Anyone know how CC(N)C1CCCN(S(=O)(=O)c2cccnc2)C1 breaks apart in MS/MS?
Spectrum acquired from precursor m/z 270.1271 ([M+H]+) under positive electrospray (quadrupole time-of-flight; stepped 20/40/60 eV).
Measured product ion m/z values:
253.1014	100	C12H17N2O2S+
78.0346	58	C5H4N+
270.1279	40	C12H20N3O2S+
185.0385	31	C7H9N2O2S+
110.0971	16	C7H12N+
141.9963	10	C5H4NO2S+
211.0544	7	C9H11N2O2S+
82.0659	5	C5H8N+
96.0815	5	C6H10N+
171.0230	4	C6H7N2O2S+
83.0864	4	C6H11+
144.0122	3	C5H6NO2S+
